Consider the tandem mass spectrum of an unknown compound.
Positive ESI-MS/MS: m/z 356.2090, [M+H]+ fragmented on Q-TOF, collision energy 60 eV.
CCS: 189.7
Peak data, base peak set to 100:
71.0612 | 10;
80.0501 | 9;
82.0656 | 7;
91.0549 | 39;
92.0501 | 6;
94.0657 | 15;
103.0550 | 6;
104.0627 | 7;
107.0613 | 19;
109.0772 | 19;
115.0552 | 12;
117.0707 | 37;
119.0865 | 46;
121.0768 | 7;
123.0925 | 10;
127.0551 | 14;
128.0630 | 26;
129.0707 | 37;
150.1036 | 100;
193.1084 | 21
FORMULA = C19H25N5O2
SMILES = Cc1cc(CNC(=O)N2CCc3ccccc3C2CO)nc(N(C)C)n1
